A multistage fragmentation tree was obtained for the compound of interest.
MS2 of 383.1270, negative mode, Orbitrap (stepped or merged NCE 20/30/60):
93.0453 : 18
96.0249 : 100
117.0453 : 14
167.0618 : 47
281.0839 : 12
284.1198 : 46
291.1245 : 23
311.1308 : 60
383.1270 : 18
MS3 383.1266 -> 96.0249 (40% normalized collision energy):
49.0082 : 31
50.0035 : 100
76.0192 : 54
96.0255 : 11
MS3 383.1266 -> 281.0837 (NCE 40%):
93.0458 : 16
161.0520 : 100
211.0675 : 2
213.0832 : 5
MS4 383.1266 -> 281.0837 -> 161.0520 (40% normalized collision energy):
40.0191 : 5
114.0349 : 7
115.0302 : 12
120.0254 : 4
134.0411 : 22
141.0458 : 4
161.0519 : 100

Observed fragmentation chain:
C18H16FN6O3- -(C13H13N5O3)-> C5H3FN-
{"adduct": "[M-H]-", "formula": "C18H17FN6O3", "smiles": "CCN(CCc1cn(-c2cncc(C(=O)O)c2)nn1)C(=O)c1cncc(F)c1"}
